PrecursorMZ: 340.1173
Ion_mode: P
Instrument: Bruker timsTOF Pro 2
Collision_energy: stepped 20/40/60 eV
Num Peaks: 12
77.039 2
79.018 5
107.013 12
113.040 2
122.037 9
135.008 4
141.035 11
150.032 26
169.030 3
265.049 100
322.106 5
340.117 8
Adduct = [M+H]+
Neutral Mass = 339.1094
Precursor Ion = C14H18F4NO4+
Fragments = 322.106 C14H16F4NO3+; 265.049 C11H9F4O3+; 150.032 C8H6O3+; 122.037 C7H6O2+
Neutral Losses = H2O (water) to 322.106
Formula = C14H17F4NO4
Rdbe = 5
Groups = amide, alcohol, methoxy, benzene ring
Smiles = c1cc(OCC(F)(F)C(F)F)c(C(=O)NCC(C)O)cc1OC
Name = N-(2-hydroxypropyl)-5-methoxy-2-(2,2,3,3-tetrafluoropropoxy)benzamide
